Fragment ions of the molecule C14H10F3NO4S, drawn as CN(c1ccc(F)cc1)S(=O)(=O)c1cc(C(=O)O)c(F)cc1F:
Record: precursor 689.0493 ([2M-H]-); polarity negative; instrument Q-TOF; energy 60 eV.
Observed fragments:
124.0562 | 24
175.9747 | 100
188.0184 | 19
216.0632 | 6
236.0686 | 12
